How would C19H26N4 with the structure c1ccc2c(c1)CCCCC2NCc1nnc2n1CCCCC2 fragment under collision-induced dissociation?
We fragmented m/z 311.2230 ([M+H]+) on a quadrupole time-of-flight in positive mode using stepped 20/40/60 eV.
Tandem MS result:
167.130/100; 138.104/55; 150.104/38;
145.102/36; 311.224/29; 117.071/12;
96.057/10; 91.055/7; 105.071/5;
130.078/5; 115.055/4; 83.049/3
